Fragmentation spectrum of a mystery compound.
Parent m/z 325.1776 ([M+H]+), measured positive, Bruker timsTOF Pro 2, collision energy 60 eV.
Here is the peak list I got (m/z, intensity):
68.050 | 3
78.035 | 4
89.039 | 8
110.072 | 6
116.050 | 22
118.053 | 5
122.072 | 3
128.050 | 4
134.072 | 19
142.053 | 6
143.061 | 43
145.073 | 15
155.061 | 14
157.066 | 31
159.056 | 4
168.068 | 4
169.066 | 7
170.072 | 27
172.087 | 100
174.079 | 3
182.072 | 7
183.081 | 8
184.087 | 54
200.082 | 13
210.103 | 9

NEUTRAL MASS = 324.1699
PRECURSOR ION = C17H21N6O+
FRAGMENTS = 210.103 C13H12N3+, 200.082 C11H10N3O+, 184.087 C11H10N3+, 172.087 C10H10N3+, 170.072 C10H8N3+, 155.061 C10H7N2+, 143.061 C9H7N2+, 134.072 C7H8N3+
FORMULA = C17H20N6O
RDBE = 11
GROUPS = methoxy; aniline nitrogen; benzene ring; pyrrolidine; pyrimidine
NAME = 4-[(2S,4R)-4-methoxy-2-(4-methyl-4H-1,2,4-triazol-3-yl)pyrrolidin-1-yl]-5-methylquinazoline
SMILES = COC1CC(c2nncn2C)N(c2ncnc3cccc(C)c23)C1
